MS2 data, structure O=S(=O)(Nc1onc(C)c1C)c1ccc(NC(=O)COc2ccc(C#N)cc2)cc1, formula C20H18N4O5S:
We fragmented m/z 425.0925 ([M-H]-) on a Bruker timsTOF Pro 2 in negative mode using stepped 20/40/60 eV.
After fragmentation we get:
below 5%: 132.046 [C8H6NO-], 250.075, 272.051, 315.045 [C15H11N2O4S-]
5-30%: 193.077, 251.084 [C15H11N2O2-], 330.057 [C15H12N3O4S-], 398.083 [C19H16N3O5S-]
above 30% of base peak: 118.030 [C7H4NO-], 425.093 [C20H17N4O5S-]
Ion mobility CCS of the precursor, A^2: 199.3
